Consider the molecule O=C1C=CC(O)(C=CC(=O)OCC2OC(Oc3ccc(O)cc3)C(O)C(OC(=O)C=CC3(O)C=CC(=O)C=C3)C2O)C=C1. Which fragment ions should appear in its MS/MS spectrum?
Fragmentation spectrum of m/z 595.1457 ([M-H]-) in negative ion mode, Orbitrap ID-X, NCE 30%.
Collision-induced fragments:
dominant | 109.0296 [C6H5O2-],161.0245 [C9H5O3-],179.0349 [C9H7O4-]
intermediate | 68.9982 [C3HO2-],108.0219 [C6H4O2-],135.0455 [C8H7O2-],415.1019 [C21H19O9-]
minor | 87.0087 [C3H3O3-]
